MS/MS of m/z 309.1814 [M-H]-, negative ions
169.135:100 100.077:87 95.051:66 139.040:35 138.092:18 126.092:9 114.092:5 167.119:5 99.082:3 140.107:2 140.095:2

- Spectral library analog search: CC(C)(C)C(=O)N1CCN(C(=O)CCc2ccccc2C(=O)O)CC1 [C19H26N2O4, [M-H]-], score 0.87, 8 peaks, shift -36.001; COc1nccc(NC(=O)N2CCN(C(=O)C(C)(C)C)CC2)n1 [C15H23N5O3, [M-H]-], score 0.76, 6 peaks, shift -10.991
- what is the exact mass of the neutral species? 310.1893
- So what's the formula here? C16H26N2O4
- m/z 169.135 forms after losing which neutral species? C7H8O3
- SMILES: CC(C)(C)C(=O)N1CCN(C(=O)CC2(CC(=O)O)CC2)CC1
- Which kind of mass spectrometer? Bruker timsTOF Pro 2
- CE: 40 eV
- Collision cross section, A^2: 179.3
